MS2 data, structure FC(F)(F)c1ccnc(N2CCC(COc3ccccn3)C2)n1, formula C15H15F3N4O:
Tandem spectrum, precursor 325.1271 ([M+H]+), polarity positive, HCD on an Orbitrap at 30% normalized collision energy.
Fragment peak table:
above 30% of base peak: 230.0900 [C10H11F3N3+]
5-30%: 176.0428 [C6H5F3N3+] 325.1268 [C15H16F3N4O+] 202.0584 [C8H7F3N3+]
below 5%: 96.0442 [C5H6NO+] 228.0737 [C10H9F3N3+]
